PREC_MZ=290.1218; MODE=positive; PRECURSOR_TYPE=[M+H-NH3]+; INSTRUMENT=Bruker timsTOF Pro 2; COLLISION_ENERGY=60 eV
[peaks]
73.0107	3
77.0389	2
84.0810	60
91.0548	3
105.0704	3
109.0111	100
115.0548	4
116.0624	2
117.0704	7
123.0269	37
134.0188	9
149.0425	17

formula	C16H22N2O2S
smiles	CC(CSc1ccccc1)C(=O)N1CCCCC1C(N)=O
